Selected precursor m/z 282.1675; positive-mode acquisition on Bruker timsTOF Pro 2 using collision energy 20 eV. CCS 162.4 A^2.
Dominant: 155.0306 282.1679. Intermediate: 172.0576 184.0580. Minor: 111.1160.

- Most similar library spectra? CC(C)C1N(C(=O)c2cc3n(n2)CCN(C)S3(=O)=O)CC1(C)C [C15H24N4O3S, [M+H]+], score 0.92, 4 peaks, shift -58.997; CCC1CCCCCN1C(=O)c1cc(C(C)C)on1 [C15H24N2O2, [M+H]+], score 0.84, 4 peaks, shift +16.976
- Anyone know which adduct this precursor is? [M+H-H2O]+
- Exact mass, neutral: 299.1697
- Formula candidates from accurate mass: C11H21N7O3 (+0.7 ppm), C16H23F2NO2 (+3.7 ppm), C13H27F2NO2S (-7.6 ppm), C15H25NO5 (-8.3 ppm); 17 CHNOPSFCl formulas within 10 ppm
- Neutral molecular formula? C16H23F2NO2
- Precursor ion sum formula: C16H22F2NO+
- Major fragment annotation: 184.0580 C9H8F2NO+, 172.0576 C8H8F2NO+, 155.0306 C8H5F2O+
- Structure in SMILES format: CCC(CC)(CCO)CNC(=O)c1cc(C)c(F)cc1F
